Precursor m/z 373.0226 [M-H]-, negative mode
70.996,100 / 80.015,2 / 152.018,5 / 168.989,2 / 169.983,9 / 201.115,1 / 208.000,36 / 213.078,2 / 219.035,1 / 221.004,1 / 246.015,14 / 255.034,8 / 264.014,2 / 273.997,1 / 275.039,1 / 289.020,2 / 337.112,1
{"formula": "C15H13ClF2N2O3S", "precursor_ion": "C15H12ClF2N2O3S-", "smiles": "Cc1nc(-c2ccc(Cl)cc2)sc1C(=O)NC(CC(F)F)C(=O)O", "name": "2-{[2-(4-chlorophenyl)-4-methyl-1,3-thiazol-5-yl]formamido}-4,4-difluorobutanoic acid", "instrument": "Bruker timsTOF Pro 2", "collision_energy": "40 eV", "ccs": "187.0"}
